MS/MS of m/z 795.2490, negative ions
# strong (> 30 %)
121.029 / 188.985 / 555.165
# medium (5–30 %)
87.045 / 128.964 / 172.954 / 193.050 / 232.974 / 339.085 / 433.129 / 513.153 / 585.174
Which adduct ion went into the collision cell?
[M-H]-
Give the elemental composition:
C40H44O17
Formula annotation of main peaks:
555.165 C32H27O9-; 433.129 C25H21O7-; 121.029 C7H5O2-
Compound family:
Phenylpropanoids and polyketides > Stilbenes > Stilbene glycosides
Structural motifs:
phenol, alcohol, benzene ring
Name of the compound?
challenge-187
Structure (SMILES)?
OCC1OC(c2c(O)cc(C3C(c4ccc(O)cc4)OC(c4ccc(O)cc4)C3c3cc(O)c(C4OC(CO)C(O)C(O)C4O)c(O)c3)cc2O)C(O)C(O)C1O
Instrument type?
Orbitrap ID-X
Collision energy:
NCE 30%
